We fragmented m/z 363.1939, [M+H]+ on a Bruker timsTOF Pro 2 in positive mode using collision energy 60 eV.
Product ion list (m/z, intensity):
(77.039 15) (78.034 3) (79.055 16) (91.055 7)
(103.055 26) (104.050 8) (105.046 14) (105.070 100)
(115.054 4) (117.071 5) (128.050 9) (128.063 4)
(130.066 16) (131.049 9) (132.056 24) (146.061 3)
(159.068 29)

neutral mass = 362.1855
fragments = 159.068 C8H7N4+; 105.070 C8H9+; 103.055 C8H7+
formula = C20H22N6O
rdbe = 13
smiles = C=CCN(CCc1ccccc1)C(=O)NCc1cccnc1-n1cncn1
